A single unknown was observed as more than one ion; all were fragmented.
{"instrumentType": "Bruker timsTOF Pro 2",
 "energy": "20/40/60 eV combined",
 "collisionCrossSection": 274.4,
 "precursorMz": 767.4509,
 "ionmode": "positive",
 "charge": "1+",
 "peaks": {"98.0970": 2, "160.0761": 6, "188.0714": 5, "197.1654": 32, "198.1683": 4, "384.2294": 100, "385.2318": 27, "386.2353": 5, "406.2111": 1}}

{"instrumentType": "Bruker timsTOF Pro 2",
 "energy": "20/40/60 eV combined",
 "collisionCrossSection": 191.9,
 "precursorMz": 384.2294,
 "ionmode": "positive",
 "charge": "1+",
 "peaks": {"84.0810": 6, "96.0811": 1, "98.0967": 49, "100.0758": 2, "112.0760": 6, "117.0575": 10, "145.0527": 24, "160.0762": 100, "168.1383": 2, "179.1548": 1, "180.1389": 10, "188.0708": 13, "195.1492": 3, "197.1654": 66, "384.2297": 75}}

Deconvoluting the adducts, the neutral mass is 383.2218 from 767.4509 as [2M+H]+; 383.2221 from 384.2294 as [M+H]+.
FORMULA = C22H29N3O3
FRAGMENTS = from the [2M+H]+ precursor, 384.2294 C22H30N3O3+, 197.1654 C11H21N2O+, 188.0714 C11H10NO2+, 160.0761 C10H10NO+
SMILES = COc1ccc2[nH]cc(CC(=O)N3CCC(CN4CCCCC4=O)CC3)c2c1
